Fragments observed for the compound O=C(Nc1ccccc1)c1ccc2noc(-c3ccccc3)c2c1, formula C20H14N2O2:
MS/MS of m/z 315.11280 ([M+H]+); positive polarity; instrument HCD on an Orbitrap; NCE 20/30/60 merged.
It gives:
dominant [>30%]:
166.06517 [C12H8N+]; 194.06005 [C13H8NO+]; 222.05502 [C14H8NO2+]; 315.11313 [C20H15N2O2+]
intermediate [5-30%]:
139.05421; 184.07574; 196.07558 [C13H10NO+]
minor [<5%]:
221.04741 [C14H7NO2+]
